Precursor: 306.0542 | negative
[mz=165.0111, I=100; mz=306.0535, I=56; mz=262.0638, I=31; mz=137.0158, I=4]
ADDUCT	[M-H]-
NEUTRAL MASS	307.0611
FORMULA	C15H14ClNO4
PRECURSOR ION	C15H13ClNO4-
NEUTRAL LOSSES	CO2 (carbon dioxide) to 262.0638
SMILES	Cc1c(C(=O)N2CCC(C(=O)O)C2)oc2ccc(Cl)cc12
INSTRUMENT	Bruker timsTOF Pro 2
COLLISION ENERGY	20 eV
CCS	186.8
